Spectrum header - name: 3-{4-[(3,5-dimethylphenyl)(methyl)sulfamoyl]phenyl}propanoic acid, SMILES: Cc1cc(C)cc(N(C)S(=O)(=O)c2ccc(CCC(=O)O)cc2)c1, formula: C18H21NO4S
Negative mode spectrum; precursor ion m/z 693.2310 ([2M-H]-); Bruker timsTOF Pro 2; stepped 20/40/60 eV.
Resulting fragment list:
346.111 (100, C18H20NO4S-), 302.121 (6, C17H20NO2S-), 198.060 (2, C9H12NO2S-), 168.025 (18, C8H8O2S-), 167.018 (6, C8H7O2S-), 134.098 (4, C9H12N-)
CCS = 253.6
